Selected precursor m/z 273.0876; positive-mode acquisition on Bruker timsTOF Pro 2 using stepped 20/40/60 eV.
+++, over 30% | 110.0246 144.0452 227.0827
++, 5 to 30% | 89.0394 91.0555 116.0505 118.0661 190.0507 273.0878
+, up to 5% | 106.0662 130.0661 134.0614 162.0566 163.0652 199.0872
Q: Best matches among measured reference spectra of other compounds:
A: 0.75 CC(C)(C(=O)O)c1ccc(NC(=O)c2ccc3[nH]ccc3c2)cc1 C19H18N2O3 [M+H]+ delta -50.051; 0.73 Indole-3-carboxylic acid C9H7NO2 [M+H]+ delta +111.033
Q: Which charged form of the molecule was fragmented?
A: [M+H]+
Q: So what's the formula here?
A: C14H12N2O4
Q: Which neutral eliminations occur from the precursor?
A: CH2O2 (formic acid (or H2O + CO)) to 227.0827
Q: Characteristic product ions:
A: 91.0555 = benzyl/tropylium
Q: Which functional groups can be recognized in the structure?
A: carboxylic acid; amide; benzene ring
Q: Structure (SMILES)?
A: Cc1cc(C(=O)N2CC(C(=O)O)c3ccccc32)no1
Q: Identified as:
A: 1-(5-methyl-1,2-oxazole-3-carbonyl)-2,3-dihydro-1H-indole-3-carboxylic acid
